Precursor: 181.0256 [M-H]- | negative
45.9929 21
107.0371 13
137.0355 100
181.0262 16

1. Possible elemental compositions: C7H6N2O4 (+0.7 ppm), C5H8F2N2OS (+1.8 ppm), C7H12ClFS (-1.9 ppm)
2. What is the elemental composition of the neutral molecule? C7H6N2O4
3. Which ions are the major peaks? 137.0355 C6H5N2O2-; 107.0371 C6H5NO-; 45.9929 NO2-
4. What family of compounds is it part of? Benzenoids / Benzene and substituted derivatives
5. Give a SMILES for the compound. Nc1ccc([N+](=O)[O-])cc1C(=O)O
6. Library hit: 2-AMINO-5-NITROBENZOIC ACID
7. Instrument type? Orbitrap ID-X
8. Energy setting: NCE 20/30/60 merged
